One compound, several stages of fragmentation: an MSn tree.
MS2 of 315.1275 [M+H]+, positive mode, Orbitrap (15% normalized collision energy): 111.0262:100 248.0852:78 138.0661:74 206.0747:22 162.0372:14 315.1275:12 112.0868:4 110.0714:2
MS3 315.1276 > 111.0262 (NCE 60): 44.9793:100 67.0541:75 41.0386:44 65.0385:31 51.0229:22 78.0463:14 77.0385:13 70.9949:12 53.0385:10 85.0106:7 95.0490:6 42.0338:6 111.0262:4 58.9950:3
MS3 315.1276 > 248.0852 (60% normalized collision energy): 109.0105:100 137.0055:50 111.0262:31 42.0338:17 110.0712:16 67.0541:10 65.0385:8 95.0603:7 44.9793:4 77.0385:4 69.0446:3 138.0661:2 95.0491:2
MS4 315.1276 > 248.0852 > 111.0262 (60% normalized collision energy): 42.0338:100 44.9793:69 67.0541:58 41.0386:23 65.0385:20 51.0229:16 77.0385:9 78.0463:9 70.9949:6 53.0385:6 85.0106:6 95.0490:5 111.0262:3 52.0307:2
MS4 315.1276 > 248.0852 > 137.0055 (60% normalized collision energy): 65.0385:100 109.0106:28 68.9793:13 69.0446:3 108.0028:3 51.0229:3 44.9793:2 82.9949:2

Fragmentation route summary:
C16H19N4OS+ -(C10H12N4O)-> C6H7S+
C16H19N4OS+ -(C4H5N)-> C12H14N3OS+ -(C6H7N3O)-> C6H7S+
C16H19N4OS+ -(C4H5N)-> C12H14N3OS+ -(C5H9N3)-> C7H5OS+
1. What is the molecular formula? C16H18N4OS
2. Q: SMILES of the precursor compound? Cc1n[nH]c(C)c1NC(=O)CC(c1ccsc1)n1cccc1
3. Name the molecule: EiM08-39301
